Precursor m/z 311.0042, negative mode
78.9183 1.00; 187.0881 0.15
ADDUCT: [M-H]-
FORMULA: C12H13BrN2O3
DIAGNOSTIC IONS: 78.9183 = bromide
SMILES: O=C(O)C1CCCCN1C(=O)c1ccc(Br)cn1
INSTRUMENT: Bruker timsTOF Pro 2
COLLISION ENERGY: 40 eV
CCS: 164.4
